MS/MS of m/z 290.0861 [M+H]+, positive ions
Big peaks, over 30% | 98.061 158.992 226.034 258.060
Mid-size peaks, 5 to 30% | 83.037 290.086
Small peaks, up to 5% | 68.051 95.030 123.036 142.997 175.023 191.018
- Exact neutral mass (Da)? 289.0784
- What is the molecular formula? C12H16FNO4S
- Parent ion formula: C12H17FNO4S+
- List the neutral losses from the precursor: CH4O (methanol) to 258.060
- Substructure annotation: methoxy; sulfonamide; benzene ring; pyrrolidine; aryl fluoride
- Elucidated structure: COC1CN(S(=O)(=O)c2ccccc2F)CC1OC
- Record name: 1-(2-fluorobenzenesulfonyl)-3,4-dimethoxypyrrolidine
- Instrument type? Bruker timsTOF Pro 2
- Which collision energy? 20 eV
- Collision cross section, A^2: 154.2
